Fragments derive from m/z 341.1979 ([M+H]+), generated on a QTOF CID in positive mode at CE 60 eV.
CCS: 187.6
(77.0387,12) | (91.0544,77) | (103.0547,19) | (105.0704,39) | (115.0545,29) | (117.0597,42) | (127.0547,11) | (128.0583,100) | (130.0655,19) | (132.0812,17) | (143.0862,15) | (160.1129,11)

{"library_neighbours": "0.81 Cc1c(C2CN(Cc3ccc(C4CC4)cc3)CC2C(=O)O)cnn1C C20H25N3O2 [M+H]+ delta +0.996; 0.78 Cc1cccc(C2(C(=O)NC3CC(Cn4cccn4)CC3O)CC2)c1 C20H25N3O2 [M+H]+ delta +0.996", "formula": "C19H24N4O2", "diagnostic_ions": "91.0544 = benzyl/tropylium; 77.0387 = phenyl", "smiles": "CC1(C)COC(c2ccccc2)CN1C(=O)Cn1cc(C2CC2)nn1"}
